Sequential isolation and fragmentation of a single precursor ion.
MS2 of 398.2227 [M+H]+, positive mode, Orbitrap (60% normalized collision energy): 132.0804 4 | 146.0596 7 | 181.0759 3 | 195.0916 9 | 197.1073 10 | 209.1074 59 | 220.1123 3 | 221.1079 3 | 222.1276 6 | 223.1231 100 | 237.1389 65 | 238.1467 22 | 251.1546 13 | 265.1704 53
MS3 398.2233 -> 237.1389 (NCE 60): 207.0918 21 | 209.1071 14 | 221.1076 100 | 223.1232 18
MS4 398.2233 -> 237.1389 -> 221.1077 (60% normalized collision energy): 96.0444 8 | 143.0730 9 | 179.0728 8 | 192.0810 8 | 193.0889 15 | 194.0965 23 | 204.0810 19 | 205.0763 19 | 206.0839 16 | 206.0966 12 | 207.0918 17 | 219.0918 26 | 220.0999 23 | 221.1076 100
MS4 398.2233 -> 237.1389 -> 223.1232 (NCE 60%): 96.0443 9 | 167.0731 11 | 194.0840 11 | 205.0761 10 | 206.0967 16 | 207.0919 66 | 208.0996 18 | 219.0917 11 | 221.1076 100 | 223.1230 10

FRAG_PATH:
C26H28N3O+ -(C10H11NO)-> C16H17N2+ -(CH4)-> C15H13N2+
C26H28N3O+ -(C10H11NO)-> C16H17N2+ -(CH2)-> C15H15N2+
1. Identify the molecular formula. C26H27N3O
2. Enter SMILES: CC1(C)CCN(CCOc2ccc3[nH]ccc3c2)c2ccc(-c3cccnc3)cc21
3. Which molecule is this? STAT5-IN-2
